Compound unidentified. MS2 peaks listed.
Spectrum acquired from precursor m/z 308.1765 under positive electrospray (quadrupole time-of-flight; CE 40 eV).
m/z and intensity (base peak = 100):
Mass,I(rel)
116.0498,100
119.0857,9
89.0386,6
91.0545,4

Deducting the [M+H]+ adduct from the precursor gives 308.1765 - 1.0073 = 307.1692 Da.
Of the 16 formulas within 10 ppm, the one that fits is C19H21N3O (+2.5 ppm, RDBE 11).
Identify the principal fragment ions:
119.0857 C9H11+, loss of C10H11N3O
116.0498 C8H6N+, loss of C11H16N2O
91.0545 C7H7+, loss of C12H15N3O; benzyl/tropylium
89.0386 C7H5+, loss of C12H17N3O
Verdict: Cc1cccc(CCNC(=O)N(C)Cc2cccc(C#N)c2)c1 (formula C19H21N3O).
